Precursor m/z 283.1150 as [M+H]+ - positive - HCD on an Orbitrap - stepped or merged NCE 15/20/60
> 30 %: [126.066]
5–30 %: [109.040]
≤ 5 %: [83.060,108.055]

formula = C10H14N6O4
smiles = Cc1cn(C2OC(CO)C(N=[N+]=[N-])C2O)c(=O)nc1N
